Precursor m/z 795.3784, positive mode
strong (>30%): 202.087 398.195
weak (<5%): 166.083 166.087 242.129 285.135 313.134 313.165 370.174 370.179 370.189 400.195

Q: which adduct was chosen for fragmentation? [2M+H]+. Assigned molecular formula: C19H23N7O3. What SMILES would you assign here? O=C(Cn1cnnn1)N1CCN(C(=O)c2ccc(CN3CCCC3=O)cc2)CC1. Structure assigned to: 1-[(4-{4-[2-(1H-1,2,3,4-tetrazol-1-yl)acetyl]piperazine-1-carbonyl}phenyl)methyl]pyrrolidin-2-one. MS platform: Bruker timsTOF Pro 2. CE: 20/40/60 eV combined. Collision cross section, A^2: 257.6.
